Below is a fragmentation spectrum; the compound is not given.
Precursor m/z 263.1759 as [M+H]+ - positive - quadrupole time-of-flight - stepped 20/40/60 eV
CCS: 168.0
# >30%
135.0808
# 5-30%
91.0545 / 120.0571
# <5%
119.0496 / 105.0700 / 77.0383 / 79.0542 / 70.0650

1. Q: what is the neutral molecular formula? C15H22N2O2
2. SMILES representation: COc1ccc(CN(C)C(=O)C2CCCN2)cc1C
